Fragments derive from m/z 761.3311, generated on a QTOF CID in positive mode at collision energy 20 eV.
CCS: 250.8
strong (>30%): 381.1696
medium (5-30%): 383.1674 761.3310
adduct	[2M+H]+
formula	C18H25ClN4O3
